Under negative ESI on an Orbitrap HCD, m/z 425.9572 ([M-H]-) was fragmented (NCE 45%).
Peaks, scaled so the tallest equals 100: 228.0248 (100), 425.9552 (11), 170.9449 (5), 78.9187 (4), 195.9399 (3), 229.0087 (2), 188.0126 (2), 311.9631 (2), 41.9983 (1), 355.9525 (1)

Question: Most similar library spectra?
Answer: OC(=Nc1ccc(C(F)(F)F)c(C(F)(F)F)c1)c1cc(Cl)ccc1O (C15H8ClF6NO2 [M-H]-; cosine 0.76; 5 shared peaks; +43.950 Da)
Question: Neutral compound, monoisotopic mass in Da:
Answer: 426.9643
Question: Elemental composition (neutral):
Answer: C15H8BrF6NO2
Question: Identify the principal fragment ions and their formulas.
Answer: 228.0248 C8H4F6N-; 195.9399 C7H3BrNO-; 170.9449 C6H4BrO-; 78.9187 Br-
Question: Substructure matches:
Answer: amide, phenol, benzene ring, trifluoromethyl, aryl bromide
Question: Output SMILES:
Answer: O=C(Nc1cc(C(F)(F)F)ccc1C(F)(F)F)c1cc(Br)ccc1O
